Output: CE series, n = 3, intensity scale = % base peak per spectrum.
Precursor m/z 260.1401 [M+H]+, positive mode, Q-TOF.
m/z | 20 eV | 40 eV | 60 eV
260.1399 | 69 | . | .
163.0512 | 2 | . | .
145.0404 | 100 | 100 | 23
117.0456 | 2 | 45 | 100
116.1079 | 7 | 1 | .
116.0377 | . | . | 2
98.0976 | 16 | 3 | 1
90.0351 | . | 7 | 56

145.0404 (C8H5N2O+) dominates at low energy and 117.0456 (C7H5N2+) at high energy.
FRAGMENTS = 145.0404 C8H5N2O+; 117.0456 C7H5N2+; 98.0976 C6H12N+; 90.0351 C6H4N+
FORMULA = C14H17N3O2
SMILES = CC1C(O)CCCN1C(=O)c1cc2cccnc2[nH]1
